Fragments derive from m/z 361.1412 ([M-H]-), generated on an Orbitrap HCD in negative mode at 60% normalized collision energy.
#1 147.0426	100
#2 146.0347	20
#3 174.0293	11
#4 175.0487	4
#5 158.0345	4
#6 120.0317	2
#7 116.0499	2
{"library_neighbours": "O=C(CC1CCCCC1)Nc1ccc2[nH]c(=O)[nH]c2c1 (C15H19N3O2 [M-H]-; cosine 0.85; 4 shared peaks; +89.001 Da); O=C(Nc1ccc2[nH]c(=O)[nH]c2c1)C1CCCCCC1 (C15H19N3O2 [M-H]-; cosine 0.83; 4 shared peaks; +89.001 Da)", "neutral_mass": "362.1491", "candidate_formulas": "C19H18N6O2 (-1.8 ppm), C14H26F4N2S2 (+3.1 ppm), C20H27O2PS (+4.2 ppm), C13H24Cl2N8 (-4.5 ppm); 47 CHNOPSFCl formulas within 5 ppm", "formula": "C19H18N6O2", "smiles": "C(=O)(CCc1c[nH]c2ccccc12)Nc1ccc(OC)c(-n2cnnn2)c1"}
